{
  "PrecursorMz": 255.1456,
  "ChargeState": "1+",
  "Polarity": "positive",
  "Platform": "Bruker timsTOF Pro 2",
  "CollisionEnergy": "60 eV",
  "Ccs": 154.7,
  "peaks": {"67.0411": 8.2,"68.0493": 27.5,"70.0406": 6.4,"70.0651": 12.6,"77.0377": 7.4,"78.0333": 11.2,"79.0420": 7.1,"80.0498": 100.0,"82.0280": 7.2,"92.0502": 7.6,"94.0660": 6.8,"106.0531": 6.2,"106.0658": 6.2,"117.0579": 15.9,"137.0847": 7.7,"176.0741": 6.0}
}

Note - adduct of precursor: [M+H]+. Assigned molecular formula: C11H18N4O3. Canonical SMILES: COC1CN(C(=O)C(C)(C)O)CC1c1c[nH]nn1.
